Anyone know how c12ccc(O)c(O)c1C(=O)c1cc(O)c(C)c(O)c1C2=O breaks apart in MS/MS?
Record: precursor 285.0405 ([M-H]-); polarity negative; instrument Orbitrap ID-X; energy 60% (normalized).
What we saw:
<pre>
257.0448[100] C14H9O5-
241.0499[46] C14H9O4-
242.0214[39] C13H6O5-
213.0549[38] C13H9O3-
185.0600[29]
285.0399[20] C15H9O6-
229.0498[19] C13H9O4-
198.0315[17] C12H6O3-
226.0264[14] C13H6O4-
270.0162[11] C14H6O6-
211.0393[11] C13H7O3-
239.0343[11] C14H7O4-
</pre>
